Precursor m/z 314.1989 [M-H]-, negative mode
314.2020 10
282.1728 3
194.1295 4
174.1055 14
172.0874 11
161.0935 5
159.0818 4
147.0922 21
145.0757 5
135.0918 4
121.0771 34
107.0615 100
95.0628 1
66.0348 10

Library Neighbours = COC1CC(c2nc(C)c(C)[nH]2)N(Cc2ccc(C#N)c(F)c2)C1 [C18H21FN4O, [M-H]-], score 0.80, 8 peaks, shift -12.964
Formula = C17H25N5O
Smiles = CCc1ncc(CN2CC(OC)CC2c2nc(C)c(C)[nH]2)cn1
Instrument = Bruker timsTOF Pro 2
Collision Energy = 40 eV
Ccs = 185.1
